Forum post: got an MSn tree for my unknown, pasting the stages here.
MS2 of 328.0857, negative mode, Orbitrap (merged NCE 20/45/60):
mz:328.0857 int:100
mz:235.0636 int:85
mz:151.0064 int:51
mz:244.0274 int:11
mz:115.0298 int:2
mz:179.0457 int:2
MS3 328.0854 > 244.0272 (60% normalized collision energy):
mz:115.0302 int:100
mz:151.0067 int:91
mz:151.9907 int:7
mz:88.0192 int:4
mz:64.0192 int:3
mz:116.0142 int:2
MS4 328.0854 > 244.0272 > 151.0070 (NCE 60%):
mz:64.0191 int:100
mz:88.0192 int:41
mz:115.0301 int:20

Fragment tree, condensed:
C17H15ClN3O2- -(C5H8O)-> C12H7ClN3O-
adduct	[M-H]-
formula	C17H16ClN3O2
smiles	CCCCC(=O)Nc1ccc(-c2nc3ncccc3o2)c(Cl)c1
